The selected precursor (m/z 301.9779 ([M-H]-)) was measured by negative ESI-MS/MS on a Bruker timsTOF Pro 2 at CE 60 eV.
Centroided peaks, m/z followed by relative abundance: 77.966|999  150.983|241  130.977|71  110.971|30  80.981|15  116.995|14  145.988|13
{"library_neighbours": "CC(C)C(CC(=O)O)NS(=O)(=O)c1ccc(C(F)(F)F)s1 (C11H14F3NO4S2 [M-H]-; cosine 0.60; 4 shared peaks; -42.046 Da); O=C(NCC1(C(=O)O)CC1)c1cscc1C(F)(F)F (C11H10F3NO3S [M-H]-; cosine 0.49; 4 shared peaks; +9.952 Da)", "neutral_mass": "302.9847", "candidate_formulas": "C8H8F3NO4S2 (+1.6 ppm), C9H7ClF4NO2P (+4.2 ppm), C13H5NO6S (+4.7 ppm), C6H8ClF2N5OS2 (+8.2 ppm); 56 CHNOPSFCl formulas within 10 ppm", "formula": "C8H8F3NO4S2", "fragments": "150.983 C5H2F3S-; 130.977 C5HF2S-; 110.971 C5FS-; 77.966 NO2S-", "smiles": "O=C(O)CCNS(=O)(=O)c1ccc(C(F)(F)F)s1"}
